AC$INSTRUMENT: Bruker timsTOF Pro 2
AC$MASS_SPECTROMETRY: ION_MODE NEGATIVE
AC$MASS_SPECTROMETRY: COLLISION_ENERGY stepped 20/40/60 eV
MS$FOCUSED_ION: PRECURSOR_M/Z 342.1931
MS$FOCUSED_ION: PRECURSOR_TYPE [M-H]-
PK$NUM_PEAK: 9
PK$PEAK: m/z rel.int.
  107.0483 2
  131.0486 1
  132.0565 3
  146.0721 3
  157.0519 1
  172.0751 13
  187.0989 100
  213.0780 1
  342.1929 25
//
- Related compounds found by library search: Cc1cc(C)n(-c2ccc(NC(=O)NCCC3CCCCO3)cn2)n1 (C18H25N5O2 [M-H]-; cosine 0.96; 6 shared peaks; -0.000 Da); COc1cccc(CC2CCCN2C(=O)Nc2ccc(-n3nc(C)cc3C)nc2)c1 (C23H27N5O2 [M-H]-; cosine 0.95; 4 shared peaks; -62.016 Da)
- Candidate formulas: C18H25N5O2 (-1.3 ppm), C9H27FN9O2P (-1.6 ppm), C15H26FN5O3 (-4.6 ppm); 29 CHNOPSFCl formulas within 10 ppm
- Provide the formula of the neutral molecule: C18H25N5O2
- Detected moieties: alcohol, urea, pyridine, pyrrolidine, pyrazole
- Output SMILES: CCC1(CO)CCCN1C(=O)Nc1ccc(-n2nc(C)cc2C)nc1
- Any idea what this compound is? N-[6-(3,5-dimethyl-1H-pyrazol-1-yl)pyridin-3-yl]-2-ethyl-2-(hydroxymethyl)pyrrolidine-1-carboxamide
